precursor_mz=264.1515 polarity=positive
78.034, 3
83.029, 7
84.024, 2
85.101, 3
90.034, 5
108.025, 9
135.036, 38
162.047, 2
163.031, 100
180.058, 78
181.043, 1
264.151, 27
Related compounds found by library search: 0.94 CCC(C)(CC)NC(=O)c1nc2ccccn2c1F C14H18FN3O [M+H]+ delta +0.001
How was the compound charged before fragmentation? [M+H]+
Candidate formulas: C14H18FN3O (+3.2 ppm), C14H21N3S (-5.3 ppm), C9H18F5N3 (+8.1 ppm), C9H21N5O2S (+10.0 ppm); 11 CHNOPSFCl formulas within 10 ppm
Q: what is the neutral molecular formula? C14H18FN3O
Fragment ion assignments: 180.058 C8H7FN3O+, 163.031 C8H4FN2O+, 135.036 C7H4FN2+, 85.101 C6H13+
Translate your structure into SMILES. CC(NC(=O)c1nc2ccccn2c1F)C(C)(C)C
MS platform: Bruker timsTOF Pro 2
CE: 20/40/60 eV combined
CCS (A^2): 162.9
